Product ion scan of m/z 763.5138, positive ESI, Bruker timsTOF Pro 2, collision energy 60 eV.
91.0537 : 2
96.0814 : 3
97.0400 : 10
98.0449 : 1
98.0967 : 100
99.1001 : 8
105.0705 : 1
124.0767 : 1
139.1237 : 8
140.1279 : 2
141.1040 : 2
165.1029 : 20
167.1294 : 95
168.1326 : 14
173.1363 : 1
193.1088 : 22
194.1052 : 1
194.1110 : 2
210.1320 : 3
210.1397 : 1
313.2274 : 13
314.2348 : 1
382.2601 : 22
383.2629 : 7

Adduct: [2M+H]+
Formula: C22H31N5O
Precursor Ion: C44H63N10O2+
Fragments: 382.2601 C22H32N5O+; 167.1294 C8H15N4+; 98.0967 C6H12N+
Groups: urea, benzene ring, piperidine
Name: N-[(1-benzylcyclopentyl)methyl]-4-[(1H-1,2,3-triazol-1-yl)methyl]piperidine-1-carboxamide
Smiles: O=C(NCC1(Cc2ccccc2)CCCC1)N1CCC(Cn2ccnn2)CC1
